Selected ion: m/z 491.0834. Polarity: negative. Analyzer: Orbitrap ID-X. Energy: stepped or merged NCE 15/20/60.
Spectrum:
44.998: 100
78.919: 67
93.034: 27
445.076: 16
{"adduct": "[M+HCOO]-", "neutral_mass": "446.0841", "formula": "C21H23BrN2O4", "diagnostic_ions": "78.919 = bromide", "smiles": "c1(OC)ccc(Br)c(C(=O)NCC2CCN(C(=O)Oc3ccccc3)CC2)c1"}
